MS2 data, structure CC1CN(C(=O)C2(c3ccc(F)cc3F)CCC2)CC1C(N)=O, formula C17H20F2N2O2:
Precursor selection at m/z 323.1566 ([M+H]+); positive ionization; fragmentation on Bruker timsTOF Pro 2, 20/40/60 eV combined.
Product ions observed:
112.0767;4, 119.0302;6, 127.0365;68, 129.1031;7, 139.0363;25, 147.0611;4, 167.0678;100, 323.1571;32
